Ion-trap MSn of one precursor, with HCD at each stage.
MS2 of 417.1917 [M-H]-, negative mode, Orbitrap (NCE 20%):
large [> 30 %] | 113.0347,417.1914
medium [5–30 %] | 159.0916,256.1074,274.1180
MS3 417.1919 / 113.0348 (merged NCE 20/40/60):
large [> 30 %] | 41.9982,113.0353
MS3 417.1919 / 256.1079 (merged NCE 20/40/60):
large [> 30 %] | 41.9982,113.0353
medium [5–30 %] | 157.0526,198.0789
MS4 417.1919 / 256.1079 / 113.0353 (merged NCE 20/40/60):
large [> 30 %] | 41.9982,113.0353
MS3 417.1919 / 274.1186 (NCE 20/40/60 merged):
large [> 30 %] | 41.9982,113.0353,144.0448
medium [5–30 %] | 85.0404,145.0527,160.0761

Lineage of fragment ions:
C24H25N4O3-, minus C20H20N2O gives C4H5N2O2-
C24H25N4O3-, minus C10H11NO gives C14H14N3O2-, minus C10H9N gives C4H5N2O2-
C24H25N4O3-, minus C10H9N gives C14H16N3O3-
{"formula": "C24H26N4O3", "class": "Organic acids and derivatives / Carboxylic acids and derivatives", "smiles": "COc1ccc2c(c1)cc(C(=O)NC(C)C(=O)NCCc1c[nH]c3ccccc13)n2C"}
